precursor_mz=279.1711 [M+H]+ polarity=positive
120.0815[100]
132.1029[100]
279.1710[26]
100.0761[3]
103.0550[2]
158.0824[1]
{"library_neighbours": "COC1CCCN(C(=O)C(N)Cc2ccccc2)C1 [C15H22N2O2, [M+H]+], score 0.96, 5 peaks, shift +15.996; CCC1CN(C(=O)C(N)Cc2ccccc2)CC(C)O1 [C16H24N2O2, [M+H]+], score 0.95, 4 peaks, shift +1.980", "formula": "C15H22N2O3", "fragments": "132.1029 C6H14NO2+, 120.0815 C8H10N+", "diagnostic_ions": "120.0815 = phenylalanine immonium, 100.0761 = methylene-morpholinium", "smiles": "c1ccc(CC(N)C(=O)N2CCOC(COC)C2)cc1", "instrument": "Bruker timsTOF Pro 2", "collision_energy": "20 eV", "ccs": "167.5"}
